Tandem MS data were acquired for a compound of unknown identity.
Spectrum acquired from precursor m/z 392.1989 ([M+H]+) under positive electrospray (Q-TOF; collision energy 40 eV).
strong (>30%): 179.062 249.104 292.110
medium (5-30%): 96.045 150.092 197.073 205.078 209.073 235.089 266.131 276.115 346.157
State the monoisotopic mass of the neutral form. 391.1907. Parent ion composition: C20H27FN3O4+. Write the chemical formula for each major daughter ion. 346.157 C18H21FN3O3+; 292.110 C14H15FN3O3+; 249.104 C13H14FN2O2+; 235.089 C12H12FN2O2+; 209.073 C10H10FN2O2+; 205.078 C11H10FN2O+; 197.073 C9H10FN2O2+; 179.062 C9H8FN2O+. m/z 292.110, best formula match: C14H15FN3O3+. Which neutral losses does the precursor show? C2H6O (ethanol) to 346.157. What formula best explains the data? C20H26FN3O4. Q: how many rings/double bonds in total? 9. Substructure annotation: amide, benzene ring, morpholine, aryl fluoride. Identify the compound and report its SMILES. CCOC(C(=O)NCC1(C)CN(c2nc3c(F)cccc3o2)CCO1)C1CC1. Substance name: 2-cyclopropyl-2-ethoxy-N-{[4-(4-fluoro-1,3-benzoxazol-2-yl)-2-methylmorpholin-2-yl]methyl}acetamide.
